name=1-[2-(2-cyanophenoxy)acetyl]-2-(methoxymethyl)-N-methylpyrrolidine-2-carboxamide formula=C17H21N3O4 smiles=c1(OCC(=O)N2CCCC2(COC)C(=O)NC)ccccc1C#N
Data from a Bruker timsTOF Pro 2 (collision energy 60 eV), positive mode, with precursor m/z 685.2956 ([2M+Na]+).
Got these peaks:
#1 354.1432;100 = C17H21N3NaO4+
#2 213.1232;17 = C10H17N2O3+
#3 235.1071;11 = C12H15N2O3+
#4 205.0953;11 = C9H14N2NaO2+
#5 221.0902;4 = C9H14N2NaO3+
#6 114.0918;3 = C6H12NO+
